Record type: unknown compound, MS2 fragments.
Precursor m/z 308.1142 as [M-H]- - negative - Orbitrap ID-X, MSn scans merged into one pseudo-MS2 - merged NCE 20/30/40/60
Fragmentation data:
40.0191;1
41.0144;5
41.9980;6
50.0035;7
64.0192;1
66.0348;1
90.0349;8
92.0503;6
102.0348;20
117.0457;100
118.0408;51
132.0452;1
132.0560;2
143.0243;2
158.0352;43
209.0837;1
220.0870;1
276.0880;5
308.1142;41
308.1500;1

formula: C16H15N5O2
smiles: COc1ccccc1C=NNC(=O)Cn1nc2ccccc2n1
